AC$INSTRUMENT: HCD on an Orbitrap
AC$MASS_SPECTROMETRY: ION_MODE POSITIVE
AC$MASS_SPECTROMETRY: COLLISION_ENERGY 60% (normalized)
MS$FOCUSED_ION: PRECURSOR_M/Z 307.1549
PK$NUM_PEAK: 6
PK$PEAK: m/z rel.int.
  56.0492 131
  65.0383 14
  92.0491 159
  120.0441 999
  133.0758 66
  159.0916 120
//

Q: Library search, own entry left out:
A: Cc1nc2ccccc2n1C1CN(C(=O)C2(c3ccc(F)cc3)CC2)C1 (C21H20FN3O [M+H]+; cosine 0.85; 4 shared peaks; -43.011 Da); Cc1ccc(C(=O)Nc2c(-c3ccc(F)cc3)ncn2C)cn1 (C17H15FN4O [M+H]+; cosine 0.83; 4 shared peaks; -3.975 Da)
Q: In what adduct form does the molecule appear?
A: [M+H]+
Q: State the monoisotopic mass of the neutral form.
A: 306.1481
Q: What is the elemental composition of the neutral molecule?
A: C18H18N4O
Q: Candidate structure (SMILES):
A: O=C(Cc1cccnc1)N1CC(n2c(C)nc3ccccc32)C1
